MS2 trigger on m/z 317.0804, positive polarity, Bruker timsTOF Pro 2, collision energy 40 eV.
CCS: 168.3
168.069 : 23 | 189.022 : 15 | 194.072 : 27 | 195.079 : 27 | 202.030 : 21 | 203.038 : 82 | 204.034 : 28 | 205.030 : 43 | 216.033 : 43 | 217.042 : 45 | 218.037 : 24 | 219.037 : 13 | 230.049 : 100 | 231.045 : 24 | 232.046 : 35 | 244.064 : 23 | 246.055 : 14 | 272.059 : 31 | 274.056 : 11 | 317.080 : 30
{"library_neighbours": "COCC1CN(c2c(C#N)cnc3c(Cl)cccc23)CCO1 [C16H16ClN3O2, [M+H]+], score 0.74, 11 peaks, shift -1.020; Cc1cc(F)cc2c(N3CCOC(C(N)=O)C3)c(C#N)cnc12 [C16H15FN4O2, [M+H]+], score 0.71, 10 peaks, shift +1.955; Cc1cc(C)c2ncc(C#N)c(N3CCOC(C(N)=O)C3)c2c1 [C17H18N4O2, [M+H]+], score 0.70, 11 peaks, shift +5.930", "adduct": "[M+H]+", "candidate_formulas": "C15H13ClN4O2 (+1.3 ppm), C15H12F4O3 (+2.7 ppm), C14H21O2PS2 (+3.4 ppm), C8H10ClFN10O (+6.2 ppm); 78 CHNOPSFCl formulas within 10 ppm", "formula": "C15H13ClN4O2", "precursor_ion": "C15H14ClN4O2+", "fragments": "230.049 C12H9ClN3+; 216.033 C11H7ClN3+; 203.038 C11H8ClN2+", "smiles": "N#Cc1cnc2ccc(Cl)cc2c1N1CCOC(C(N)=O)C1", "name": "4-(6-chloro-3-cyanoquinolin-4-yl)morpholine-2-carboxamide"}
